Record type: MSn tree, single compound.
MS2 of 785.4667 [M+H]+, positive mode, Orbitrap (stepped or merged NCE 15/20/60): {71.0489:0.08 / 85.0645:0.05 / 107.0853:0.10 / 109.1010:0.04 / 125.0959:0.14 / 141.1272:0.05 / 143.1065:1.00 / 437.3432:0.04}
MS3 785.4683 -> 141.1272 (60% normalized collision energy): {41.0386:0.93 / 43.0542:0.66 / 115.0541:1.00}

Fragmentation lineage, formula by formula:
C41H69O14+ -(C32H52O13)-> C9H17O+
Formula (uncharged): C41H68O14. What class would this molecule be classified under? Steroids and steroid derivatives / Steroidal glycosides. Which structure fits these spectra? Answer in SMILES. CC(C)(O)C1CCC(C)(C2C(O)CC3(C)C4CC(OC5OC(CO)C(O)C(O)C5O)C5C(C)(C)C(OC6OCC(O)C(O)C6O)CCC56CC46CCC23C)O1. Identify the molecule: Astragaloside IV. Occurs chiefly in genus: Astragalus.
